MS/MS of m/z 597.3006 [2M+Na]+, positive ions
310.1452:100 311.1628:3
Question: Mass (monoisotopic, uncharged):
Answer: 287.1555
Question: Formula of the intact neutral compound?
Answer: C14H25NO3S
Question: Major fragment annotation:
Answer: 310.1452 C14H25NNaO3S+
Question: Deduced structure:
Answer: O=S1(=O)CC(CC(=O)NCC2(C)CCCCCC2)C1
Question: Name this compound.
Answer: 2-(1,1-dioxo-1lambda6-thietan-3-yl)-N-[(1-methylcycloheptyl)methyl]acetamide
Question: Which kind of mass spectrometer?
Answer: Bruker timsTOF Pro 2
Question: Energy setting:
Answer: 60 eV
Question: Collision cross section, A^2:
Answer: 243.8
